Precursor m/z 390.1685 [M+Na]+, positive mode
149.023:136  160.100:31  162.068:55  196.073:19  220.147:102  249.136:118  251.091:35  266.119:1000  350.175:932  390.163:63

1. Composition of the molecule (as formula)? C22H25NO4
2. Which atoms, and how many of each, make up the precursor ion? C22H25NNaO4+
3. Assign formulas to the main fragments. 350.175 C22H24NO3+; 266.119 C17H16NO2+; 249.136 C14H19NO3+
4. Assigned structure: CC1CCN(C(=O)c2ccc(OC3CCOCC3)cc2)c2c(O)cccc21
5. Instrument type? Bruker timsTOF Pro 2
6. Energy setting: 40 eV
7. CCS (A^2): 210.2
